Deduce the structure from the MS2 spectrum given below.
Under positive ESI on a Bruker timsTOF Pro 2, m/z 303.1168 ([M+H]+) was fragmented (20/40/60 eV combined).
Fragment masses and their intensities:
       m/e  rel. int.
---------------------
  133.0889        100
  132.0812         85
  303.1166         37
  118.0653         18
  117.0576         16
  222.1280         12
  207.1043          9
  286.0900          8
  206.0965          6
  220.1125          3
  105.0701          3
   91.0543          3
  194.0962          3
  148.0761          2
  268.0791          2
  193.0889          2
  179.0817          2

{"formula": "C16H18N2O2S", "smiles": "Cc1cccc2c1CCN2Cc1ccccc1S(N)(=O)=O"}
